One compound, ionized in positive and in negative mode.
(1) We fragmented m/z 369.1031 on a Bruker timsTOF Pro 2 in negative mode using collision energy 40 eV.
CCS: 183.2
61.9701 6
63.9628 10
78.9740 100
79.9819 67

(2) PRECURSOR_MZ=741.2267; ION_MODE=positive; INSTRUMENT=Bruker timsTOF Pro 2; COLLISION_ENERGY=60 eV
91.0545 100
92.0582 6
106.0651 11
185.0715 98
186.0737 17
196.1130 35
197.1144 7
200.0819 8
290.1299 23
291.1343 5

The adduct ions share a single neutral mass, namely 370.1104 from 369.1031 as [M-H]-, 370.1097 from 741.2267 as [2M+H]+.
{"formula": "C18H18N4O3S", "fragments": "from the [2M+H]+ precursor, 290.1299 C18H16N3O+, 200.0819 C11H10N3O+, 185.0715 C11H9N2O+, 106.0651 C7H8N+, 91.0545 C7H7+", "smiles": "NS(=O)(=O)Cc1ccc(NC(=O)c2cnn(Cc3ccccc3)c2)cc1"}
